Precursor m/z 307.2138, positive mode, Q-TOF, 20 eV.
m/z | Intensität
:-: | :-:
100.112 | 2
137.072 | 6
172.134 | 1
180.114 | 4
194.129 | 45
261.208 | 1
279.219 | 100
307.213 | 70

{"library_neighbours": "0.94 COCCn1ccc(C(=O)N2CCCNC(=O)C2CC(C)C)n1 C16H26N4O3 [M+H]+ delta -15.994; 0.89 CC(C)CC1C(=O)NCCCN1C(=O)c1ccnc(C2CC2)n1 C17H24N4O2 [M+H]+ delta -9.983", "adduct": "[M+H]+", "formula": "C16H26N4O2", "neutral_losses": "CO (carbon monoxide) to 279.219", "name": "3-(2-methylpropyl)-4-[1-(propan-2-yl)-1H-pyrazole-3-carbonyl]-1,4-diazepan-2-one", "smiles": "CC(C)CC1C(=O)NCCCN1C(=O)c1ccn(C(C)C)n1"}
